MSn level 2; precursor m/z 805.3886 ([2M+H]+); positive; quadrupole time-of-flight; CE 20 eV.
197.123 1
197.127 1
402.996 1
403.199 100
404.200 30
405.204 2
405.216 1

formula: C20H26N4O5
rdbe: 10
smiles: COc1ccc(OCc2noc(CN3CCN(C(=O)C4CCCO4)CC3)n2)cc1
name: 1-({3-[(4-methoxyphenoxy)methyl]-1,2,4-oxadiazol-5-yl}methyl)-4-(oxolane-2-carbonyl)piperazine
